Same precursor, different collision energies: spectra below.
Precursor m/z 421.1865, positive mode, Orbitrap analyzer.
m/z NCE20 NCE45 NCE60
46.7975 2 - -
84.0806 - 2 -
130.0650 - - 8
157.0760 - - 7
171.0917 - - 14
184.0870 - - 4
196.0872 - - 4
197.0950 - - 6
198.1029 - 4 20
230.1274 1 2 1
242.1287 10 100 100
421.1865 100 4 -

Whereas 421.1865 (C23H25N4O4+) is the most intense fragment under gentle conditions, 242.1287 (C14H16N3O+) prevails under harsh ones.
Adduct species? [M+H]+. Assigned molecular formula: C23H24N4O4. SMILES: O=C(Cn1cc(-c2ccccc2)c(N2CCOCC2)n1)Nc1ccc2c(c1)OCCO2.
